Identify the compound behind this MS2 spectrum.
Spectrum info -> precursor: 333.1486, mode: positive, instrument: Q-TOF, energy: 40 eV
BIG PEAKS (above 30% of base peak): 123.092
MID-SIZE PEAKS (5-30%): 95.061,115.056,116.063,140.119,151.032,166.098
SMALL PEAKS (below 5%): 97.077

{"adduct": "[M+H]+", "formula": "C17H21ClN4O", "rdbe": "9", "smiles": "c1(C)cc(CC(C)NC(=O)NC2CCc3c(Cl)cccc32)n[nH]1", "name": "1-(4-chloro-2,3-dihydro-1H-inden-1-yl)-3-[1-(5-methyl-1H-pyrazol-3-yl)propan-2-yl]urea"}
